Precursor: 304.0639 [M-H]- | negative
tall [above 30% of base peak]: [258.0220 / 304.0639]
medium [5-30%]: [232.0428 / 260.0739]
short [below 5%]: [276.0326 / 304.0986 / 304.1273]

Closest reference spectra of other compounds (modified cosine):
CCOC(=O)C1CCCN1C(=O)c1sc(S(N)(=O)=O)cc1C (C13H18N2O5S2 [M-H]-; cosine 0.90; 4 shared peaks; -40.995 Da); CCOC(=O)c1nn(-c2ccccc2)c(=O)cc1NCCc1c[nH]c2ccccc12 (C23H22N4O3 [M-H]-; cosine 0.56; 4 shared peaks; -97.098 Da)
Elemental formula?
C15H15NO4S
Which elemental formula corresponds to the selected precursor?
C15H14NO4S-
Annotate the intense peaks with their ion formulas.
276.0326 C13H10NO4S-; 260.0739 C14H14NO2S-; 258.0220 C13H8NO3S-; 232.0428 C12H10NO2S-
Predicted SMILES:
CCOC(=O)c1c(C)[nH]c(=O)c(Sc2ccccc2)c1O
Instrument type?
Orbitrap ID-X
Which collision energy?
20% (normalized)
